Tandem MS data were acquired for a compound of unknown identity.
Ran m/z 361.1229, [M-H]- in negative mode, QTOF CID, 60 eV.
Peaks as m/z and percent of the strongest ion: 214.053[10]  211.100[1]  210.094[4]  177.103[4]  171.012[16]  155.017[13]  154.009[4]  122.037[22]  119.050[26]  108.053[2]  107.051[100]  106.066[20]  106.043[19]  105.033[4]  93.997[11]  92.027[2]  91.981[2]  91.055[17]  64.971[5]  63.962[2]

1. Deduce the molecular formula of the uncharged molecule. C18H22N2O4S
2. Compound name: 2-(N-methyl-2-methoxy-5-methylbenzenesulfonamido)-N-(4-methylphenyl)acetamide
3. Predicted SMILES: COc1ccc(C)cc1S(=O)(=O)N(C)CC(=O)Nc1ccc(C)cc1
